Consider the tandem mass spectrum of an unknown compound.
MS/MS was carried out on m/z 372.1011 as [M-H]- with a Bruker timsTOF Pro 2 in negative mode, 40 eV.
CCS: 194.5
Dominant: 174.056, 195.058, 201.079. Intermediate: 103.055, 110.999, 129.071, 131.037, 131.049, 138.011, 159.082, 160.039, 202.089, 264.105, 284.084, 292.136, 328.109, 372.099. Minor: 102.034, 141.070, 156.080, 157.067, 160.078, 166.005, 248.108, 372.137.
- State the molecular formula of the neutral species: C20H20ClNO4
- Name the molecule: 4-({[4-(2-chlorophenyl)oxan-4-yl]formamido}methyl)benzoic acid
- Translate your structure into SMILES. O=C(O)c1ccc(CNC(=O)C2(c3ccccc3Cl)CCOCC2)cc1
